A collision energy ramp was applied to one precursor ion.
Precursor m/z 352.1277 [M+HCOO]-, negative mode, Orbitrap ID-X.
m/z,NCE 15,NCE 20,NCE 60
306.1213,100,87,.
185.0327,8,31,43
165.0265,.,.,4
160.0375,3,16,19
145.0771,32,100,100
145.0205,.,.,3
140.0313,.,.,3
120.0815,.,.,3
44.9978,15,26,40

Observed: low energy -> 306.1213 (C16H15F3N3-) base peak; high energy -> 145.0771 (C9H9N2-) base peak.
{"fragments": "306.1213 C16H15F3N3-; 185.0327 C8H4F3N2-; 145.0771 C9H9N2-", "formula": "C16H16F3N3", "smiles": "c1(NC(N)=Nc2ccccc2C(F)(F)F)cc(C)cc(C)c1", "name": "1A-116"}
